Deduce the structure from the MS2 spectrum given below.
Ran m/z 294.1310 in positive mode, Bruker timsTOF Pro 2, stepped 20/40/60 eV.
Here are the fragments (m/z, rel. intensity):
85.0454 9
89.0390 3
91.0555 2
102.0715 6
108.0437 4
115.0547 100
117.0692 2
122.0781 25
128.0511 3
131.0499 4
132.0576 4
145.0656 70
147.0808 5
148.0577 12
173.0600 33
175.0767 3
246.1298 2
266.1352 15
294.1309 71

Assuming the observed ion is [M+H-NH3]+, M is 294.1310 + 16.0193 = 310.1503 Da.
29 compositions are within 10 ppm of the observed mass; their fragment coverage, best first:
C16H20F2N2O2 +3.2 ppm, 97%
C11H18N8O3 +0.3 ppm, 77%
C19H19FN2O +6.9 ppm, 74%
C15H22N2O5 -8.4 ppm, 72%
C16H23FN2OS -4.0 ppm, 69%
Evidence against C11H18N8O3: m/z 85.0454 is matched only by C5H6F+ from C16H20F2N2O2.
The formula C16H20F2N2O2 best accounts for the observed fragments, at +3.2 ppm and RDBE 7.
Reading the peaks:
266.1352 C15H18F2NO+, loss of carbon monoxide (CO)
173.0600 C11H9O2+, loss of C5H9F2N
148.0577 C6H8F2NO+, loss of C10H10O
122.0781 C5H10F2N+, loss of C11H8O2
115.0547 C9H7+, loss of C7H11F2NO2
Annotation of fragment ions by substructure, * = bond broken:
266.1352 *c1cccc2c1CCC2(*)C(=O)N1CCCC(F)(F)C1
173.0600 *C(=O)C1(*)CCc2c(OC)cccc21
148.0577 *C(=O)N1CCCC(F)(F)C1
122.0781 *N1CCCC(F)(F)C1
The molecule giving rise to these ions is O=C(N1CCCC(F)(F)C1)C1(N)CCc2c(OC)cccc21 (C16H20F2N2O2).
